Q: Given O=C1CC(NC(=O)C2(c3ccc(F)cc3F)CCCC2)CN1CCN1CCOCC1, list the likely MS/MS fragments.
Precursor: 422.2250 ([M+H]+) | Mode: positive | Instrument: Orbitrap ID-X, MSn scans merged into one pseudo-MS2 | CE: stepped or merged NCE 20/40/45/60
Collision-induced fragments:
m/z 42.0338; 23 / 55.0178; 6 / 67.0416; 5 / 82.0650; 31 / 110.0599; 100 / 114.0912; 7 / 127.0353; 14 / 197.1283; 15
